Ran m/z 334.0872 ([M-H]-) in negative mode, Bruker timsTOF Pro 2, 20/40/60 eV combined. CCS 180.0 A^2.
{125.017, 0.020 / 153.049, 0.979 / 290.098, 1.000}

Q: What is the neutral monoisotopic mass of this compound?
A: 335.0940
Q: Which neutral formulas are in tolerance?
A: C23H13NO2 (-0.5 ppm), C15H17N3O4S (+1.5 ppm), C11H13N9O2S (+9.5 ppm); 75 CHNOPSFCl formulas within 10 ppm
Q: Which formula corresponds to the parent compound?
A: C15H17N3O4S
Q: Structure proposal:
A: Cc1noc(C)c1CC(=O)N1CCCC1c1nc(C(=O)O)cs1
